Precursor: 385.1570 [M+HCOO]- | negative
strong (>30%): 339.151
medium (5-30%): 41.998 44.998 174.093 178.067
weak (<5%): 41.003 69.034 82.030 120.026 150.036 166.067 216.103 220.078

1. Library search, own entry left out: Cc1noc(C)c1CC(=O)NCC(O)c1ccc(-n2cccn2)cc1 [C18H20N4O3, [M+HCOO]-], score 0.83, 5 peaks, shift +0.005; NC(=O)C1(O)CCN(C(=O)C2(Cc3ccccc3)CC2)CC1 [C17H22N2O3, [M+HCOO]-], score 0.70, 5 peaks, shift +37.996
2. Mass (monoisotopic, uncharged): 340.1587
3. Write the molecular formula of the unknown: C20H21FN2O2
4. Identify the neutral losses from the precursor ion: CH2O2 (formic acid from the adduct) to 339.151
5. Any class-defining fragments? 41.998 = cyanate
6. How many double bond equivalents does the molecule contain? 11
7. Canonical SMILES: Cc1ccc(CN2CC(C(=O)CNc3ccc(F)cc3)CC2=O)cc1
8. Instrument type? Orbitrap ID-X
9. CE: NCE 15/20/60 merged
